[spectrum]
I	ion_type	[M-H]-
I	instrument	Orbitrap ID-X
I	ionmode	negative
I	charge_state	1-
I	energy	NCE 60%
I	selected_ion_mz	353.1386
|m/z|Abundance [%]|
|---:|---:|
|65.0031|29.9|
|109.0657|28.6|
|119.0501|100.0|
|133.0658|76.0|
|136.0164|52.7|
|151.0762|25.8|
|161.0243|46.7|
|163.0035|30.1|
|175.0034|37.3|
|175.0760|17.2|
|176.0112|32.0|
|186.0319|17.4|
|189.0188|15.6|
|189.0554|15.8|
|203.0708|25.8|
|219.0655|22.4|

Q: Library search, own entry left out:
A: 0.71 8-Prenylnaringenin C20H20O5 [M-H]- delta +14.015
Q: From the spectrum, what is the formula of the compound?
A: C21H22O5
Q: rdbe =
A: 11
Q: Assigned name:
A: 5,7-dihydroxy-2-(4-methoxyphenyl)-6-(3-methylbut-2-enyl)-2,3-dihydrochromen-4-one
Q: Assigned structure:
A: COc1ccc(C2CC(=O)c3c(cc(O)c(CC=C(C)C)c3O)O2)cc1
